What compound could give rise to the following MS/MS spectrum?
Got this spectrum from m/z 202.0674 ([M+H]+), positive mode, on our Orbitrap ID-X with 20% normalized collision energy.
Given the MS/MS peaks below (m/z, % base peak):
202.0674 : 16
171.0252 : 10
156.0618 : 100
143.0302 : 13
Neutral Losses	CH5N (methylamine) to 171.0252; CH2O2 (formic acid (or H2O + CO)) to 156.0618
Formula	C9H9F2NO2
Smiles	CNC(C(=O)O)c1cc(F)ccc1F
Name	2-(2,5-difluorophenyl)-2-(methylamino)acetic acid
